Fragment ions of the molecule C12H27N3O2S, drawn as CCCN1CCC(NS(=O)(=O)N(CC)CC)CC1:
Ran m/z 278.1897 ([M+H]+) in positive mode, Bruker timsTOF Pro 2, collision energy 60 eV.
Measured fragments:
>30%: m/z 71.0608 84.0814 98.0971 113.1076
5-30%: m/z 80.0495 82.0655 85.0768 96.0813 124.1129 126.1283
<5%: m/z 70.0657 163.0546
